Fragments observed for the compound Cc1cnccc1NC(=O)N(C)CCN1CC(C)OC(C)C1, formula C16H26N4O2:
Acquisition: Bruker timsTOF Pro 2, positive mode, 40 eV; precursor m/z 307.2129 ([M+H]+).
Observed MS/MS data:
s, > 30 %: 135.0557, 142.1232, 192.1136 | w, ≤ 5 %: 84.0818, 98.0971, 116.1075, 124.1129, 173.1653
